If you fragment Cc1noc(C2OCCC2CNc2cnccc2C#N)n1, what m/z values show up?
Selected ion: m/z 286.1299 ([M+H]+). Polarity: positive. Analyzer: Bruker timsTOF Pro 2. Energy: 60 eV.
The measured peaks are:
strong (>30%): 132.056 105.045 78.034
medium (5-30%): 103.030 69.046 104.037
weak (<5%): 92.038 76.019
CCS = 165.2
